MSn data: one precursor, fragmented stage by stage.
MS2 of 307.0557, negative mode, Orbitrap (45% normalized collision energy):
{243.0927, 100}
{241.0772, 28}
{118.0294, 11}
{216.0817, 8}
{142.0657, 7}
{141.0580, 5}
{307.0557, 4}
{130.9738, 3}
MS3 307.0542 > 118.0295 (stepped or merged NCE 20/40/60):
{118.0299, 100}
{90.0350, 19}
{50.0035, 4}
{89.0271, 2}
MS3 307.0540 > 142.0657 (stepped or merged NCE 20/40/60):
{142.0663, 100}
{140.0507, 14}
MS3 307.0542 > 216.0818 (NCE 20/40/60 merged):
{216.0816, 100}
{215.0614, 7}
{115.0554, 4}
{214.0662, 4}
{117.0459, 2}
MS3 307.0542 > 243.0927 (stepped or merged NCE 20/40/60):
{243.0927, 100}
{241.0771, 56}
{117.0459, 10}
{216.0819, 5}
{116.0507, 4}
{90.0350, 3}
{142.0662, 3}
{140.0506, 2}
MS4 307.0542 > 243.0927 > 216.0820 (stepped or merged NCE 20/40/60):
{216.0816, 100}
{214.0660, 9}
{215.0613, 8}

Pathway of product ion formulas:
C17H11N2O2S- -(C7H3NO2S)-> C10H8N-
1. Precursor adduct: [M-H]-
2. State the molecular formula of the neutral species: C17H12N2O2S
3. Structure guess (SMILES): N#Cc1ccc(S(=O)(=O)Nc2cccc3ccccc23)cc1
